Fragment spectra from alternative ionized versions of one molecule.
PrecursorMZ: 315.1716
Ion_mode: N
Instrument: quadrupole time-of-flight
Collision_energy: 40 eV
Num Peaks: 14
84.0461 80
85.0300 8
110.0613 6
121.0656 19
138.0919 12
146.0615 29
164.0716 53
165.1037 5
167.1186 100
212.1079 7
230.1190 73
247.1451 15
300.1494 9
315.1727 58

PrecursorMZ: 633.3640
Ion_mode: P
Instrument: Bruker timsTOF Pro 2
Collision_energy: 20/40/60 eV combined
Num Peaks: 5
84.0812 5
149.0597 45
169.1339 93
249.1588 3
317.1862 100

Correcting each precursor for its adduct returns 316.1789 from 315.1716 as [M-H]-, 316.1784 from 633.3640 as [2M+H]+.
Formula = C18H24N2O3
Fragments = from the [M-H]- precursor, 230.1190 C14H16NO2-, 167.1186 C9H15N2O-, 164.0716 C9H10NO2-, 146.0615 C9H8NO-, 84.0461 C4H6NO-
Smiles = CCc1ccc(O)c(C(=O)N2CCC(NC(=O)C3CC3)CC2)c1
